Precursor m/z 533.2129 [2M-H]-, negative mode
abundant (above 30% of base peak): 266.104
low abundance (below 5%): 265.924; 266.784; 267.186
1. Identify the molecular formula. C13H17NO5
2. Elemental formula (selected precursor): C26H33N2O10-
3. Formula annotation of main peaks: 266.104 C13H16NO5-
4. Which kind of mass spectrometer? Bruker timsTOF Pro 2
5. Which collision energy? 20 eV
6. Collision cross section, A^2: 210.6
